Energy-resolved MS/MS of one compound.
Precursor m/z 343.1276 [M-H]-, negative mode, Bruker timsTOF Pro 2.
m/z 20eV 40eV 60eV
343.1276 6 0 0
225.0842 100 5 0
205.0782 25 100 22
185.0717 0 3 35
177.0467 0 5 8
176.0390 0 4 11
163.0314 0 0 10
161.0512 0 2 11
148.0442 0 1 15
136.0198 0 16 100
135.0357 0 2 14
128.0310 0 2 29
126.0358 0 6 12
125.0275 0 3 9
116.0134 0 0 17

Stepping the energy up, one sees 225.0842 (C11H11F2N2O-) lose its lead to 136.0198 (C10H2N-).
{"fragments": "225.0842 C11H11F2N2O-; 205.0782 C11H10FN2O-; 185.0717 C11H9N2O-; 176.0390 C9H5FN2O-; 163.0314 C8H4FN2O-; 136.0198 C10H2N-; 128.0310 C6H4F2N-; 116.0134 C7H2NO-", "formula": "C19H18F2N2O2", "smiles": "O=C(Nc1ccc(F)cc1F)C1CCCN1C(=O)Cc1ccccc1"}
